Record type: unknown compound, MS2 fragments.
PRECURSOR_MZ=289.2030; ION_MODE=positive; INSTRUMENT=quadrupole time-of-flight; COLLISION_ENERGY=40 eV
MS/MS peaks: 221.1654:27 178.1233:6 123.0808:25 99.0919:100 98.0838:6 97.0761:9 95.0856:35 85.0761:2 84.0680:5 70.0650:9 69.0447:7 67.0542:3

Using [M+H]+, the arithmetic 289.2030 - 1.0073 gives 288.1957 Da for M.
Searched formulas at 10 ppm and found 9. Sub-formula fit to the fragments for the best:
C13H25FN4O2 -1.5 ppm, 89%
C16H24N4O +2.5 ppm, 100%
C14H29N2O2P -3.3 ppm, 86%
C9H21FN10 +7.8 ppm, 100%
C13H28N4OS -9.2 ppm, 86%
Fragments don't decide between C16H24N4O and C9H21FN10 here. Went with C16H24N4O (+2.5 ppm, RDBE 7).
Explained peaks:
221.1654 C13H21N2O+, loss of C3H4N2
123.0808 C8H11O+, loss of C8H14N4
99.0919 C5H11N2+, loss of C11H14N2O
97.0761 C5H9N2+, loss of C11H16N2O
95.0856 C7H11+, loss of C9H14N4O
Correct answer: CN1CCN(C(=O)CC2=CCCCC2)CC1c1ncc[nH]1 with formula C16H24N4O
